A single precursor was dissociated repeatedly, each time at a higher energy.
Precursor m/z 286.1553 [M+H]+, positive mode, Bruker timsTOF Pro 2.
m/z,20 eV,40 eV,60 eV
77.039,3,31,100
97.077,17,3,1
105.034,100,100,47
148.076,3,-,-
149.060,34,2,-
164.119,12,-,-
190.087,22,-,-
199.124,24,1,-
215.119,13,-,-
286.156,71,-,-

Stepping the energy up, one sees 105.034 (C7H5O+) lose its lead to 77.039 (C6H5+).
Question: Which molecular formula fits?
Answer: C16H19N3O2
Question: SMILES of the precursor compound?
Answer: CCn1cc(C2CN(C(=O)c3ccccc3)CCO2)cn1
